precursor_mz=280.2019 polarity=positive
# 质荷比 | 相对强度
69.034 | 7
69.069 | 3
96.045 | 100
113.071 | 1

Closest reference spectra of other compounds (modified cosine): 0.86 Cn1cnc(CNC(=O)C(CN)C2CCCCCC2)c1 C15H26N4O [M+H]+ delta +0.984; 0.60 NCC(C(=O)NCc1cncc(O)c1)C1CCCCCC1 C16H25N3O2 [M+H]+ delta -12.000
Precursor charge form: [M+H]+
Monoisotopic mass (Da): 279.1947
Assigned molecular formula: C15H25N3O2
Major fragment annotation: 96.045 C5H6NO+; 69.069 C5H9+; 69.034 C4H5O+
Loss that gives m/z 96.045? C10H20N2O
Q: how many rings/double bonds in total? 5
Annotation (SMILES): CC(C)C1CCCCC1NC(=O)NCc1ncoc1C
Putative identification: 3-[(5-methyl-1,3-oxazol-4-yl)methyl]-1-[2-(propan-2-yl)cyclohexyl]urea
Instrument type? Bruker timsTOF Pro 2
Collision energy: 40 eV
CCS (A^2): 169.8
